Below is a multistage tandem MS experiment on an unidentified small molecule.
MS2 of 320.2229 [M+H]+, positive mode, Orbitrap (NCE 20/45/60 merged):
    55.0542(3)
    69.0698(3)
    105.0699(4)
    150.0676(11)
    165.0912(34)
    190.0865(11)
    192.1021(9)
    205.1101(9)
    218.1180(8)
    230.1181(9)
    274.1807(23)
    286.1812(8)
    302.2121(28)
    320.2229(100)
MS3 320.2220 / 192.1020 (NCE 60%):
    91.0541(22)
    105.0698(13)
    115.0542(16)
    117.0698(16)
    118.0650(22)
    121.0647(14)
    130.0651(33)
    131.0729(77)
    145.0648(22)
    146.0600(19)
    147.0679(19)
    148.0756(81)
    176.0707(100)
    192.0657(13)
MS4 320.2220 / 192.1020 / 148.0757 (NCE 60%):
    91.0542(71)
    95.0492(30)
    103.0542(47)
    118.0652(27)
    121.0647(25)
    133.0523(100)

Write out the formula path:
C19H30NO3+, minus C8H16O gives C11H14NO2+, minus C2H4O gives C9H10NO+
FORMULA: C19H29NO3
CLASS: Tetrahydroisoquinolines
SMILES: c1c2c(cc(OC)c1OC)C1CC(O)C(CC(C)C)CN1CC2
